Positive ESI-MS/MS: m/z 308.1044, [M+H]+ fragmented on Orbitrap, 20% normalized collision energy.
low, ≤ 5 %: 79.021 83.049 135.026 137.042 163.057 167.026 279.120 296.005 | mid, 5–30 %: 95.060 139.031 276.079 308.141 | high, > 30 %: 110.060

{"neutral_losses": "CH4O (methanol) to 276.079", "formula": "C16H18ClNO3", "smiles": "COC(CNC(=O)CCc1cccc(Cl)c1)c1ccco1"}
